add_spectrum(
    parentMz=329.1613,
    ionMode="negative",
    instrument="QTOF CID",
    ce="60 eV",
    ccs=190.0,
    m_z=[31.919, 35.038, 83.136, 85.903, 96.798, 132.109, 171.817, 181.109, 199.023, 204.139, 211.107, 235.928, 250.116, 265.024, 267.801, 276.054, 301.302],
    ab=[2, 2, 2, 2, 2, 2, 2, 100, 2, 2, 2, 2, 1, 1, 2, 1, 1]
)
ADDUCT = [M-H]-
FORMULA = C17H22N4O3
RDBE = 9
SMILES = Cc1ccccc1OCC(=O)N(C)CC1OCCC1c1ncn[nH]1
NAME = N-methyl-2-(2-methylphenoxy)-N-{[(2S,3S)-3-(1H-1,2,4-triazol-5-yl)oxolan-2-yl]methyl}acetamide
